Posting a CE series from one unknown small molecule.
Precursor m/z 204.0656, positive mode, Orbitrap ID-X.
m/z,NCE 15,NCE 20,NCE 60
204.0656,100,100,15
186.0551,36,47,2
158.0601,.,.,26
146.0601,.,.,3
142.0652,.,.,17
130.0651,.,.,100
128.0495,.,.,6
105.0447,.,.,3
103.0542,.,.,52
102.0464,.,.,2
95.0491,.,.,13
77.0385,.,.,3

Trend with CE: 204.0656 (C11H10NO3+) dominant early, 130.0651 (C9H8N+) dominant late.
1. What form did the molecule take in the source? [M+H]+
2. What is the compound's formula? C11H9NO3
3. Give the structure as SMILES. Cc1cccc2c(=O)c(C(=O)O)c[nH]c12
